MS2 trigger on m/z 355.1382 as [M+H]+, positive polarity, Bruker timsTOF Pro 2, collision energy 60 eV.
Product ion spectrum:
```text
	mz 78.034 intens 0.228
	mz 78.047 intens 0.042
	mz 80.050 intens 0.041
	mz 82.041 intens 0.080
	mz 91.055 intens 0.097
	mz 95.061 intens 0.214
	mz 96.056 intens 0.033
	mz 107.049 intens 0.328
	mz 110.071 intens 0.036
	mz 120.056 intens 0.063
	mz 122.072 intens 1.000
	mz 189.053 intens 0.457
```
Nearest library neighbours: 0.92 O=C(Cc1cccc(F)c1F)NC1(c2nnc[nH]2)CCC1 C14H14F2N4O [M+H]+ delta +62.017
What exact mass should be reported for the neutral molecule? 354.1304
Composition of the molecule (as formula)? C16H17F3N4O2
Any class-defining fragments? 91.055 = benzyl/tropylium
Write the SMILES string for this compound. O=C(Cc1cccc(OCC(F)(F)F)c1)NC1(c2nnc[nH]2)CCC1
Best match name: N-[1-(4H-1,2,4-triazol-3-yl)cyclobutyl]-2-[3-(2,2,2-trifluoroethoxy)phenyl]acetamide
